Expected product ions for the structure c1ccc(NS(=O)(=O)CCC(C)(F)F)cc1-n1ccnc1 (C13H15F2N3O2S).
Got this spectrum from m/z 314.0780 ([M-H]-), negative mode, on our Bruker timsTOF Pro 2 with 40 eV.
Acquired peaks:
107.062:4 156.057:6[C9H6N3-] 157.065:25 158.072:100[C9H8N3-]
